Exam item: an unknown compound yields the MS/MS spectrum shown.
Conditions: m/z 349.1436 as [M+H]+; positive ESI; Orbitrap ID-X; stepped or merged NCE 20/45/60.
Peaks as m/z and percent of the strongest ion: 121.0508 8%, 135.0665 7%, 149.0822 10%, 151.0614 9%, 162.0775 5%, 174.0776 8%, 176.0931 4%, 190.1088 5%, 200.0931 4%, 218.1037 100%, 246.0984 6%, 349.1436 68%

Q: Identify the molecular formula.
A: C15H20N6O2S
Q: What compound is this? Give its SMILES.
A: Cc1nnc2c(N3CCOC(C(=O)N4CCSCC4)C3)nccn12
